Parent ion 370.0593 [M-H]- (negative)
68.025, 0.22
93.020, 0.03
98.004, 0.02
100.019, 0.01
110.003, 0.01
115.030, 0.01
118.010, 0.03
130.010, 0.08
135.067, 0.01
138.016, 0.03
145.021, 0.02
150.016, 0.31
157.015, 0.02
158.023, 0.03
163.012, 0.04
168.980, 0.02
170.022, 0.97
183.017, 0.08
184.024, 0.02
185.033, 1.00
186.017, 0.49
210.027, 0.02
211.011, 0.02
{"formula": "C14H12F3N5O2S", "smiles": "N#Cc1ccc(S(=O)(=O)NC2CCCn3ncnc32)cc1C(F)(F)F", "instrument": "Bruker timsTOF Pro 2", "collision_energy": "60 eV", "ccs": "174.4"}
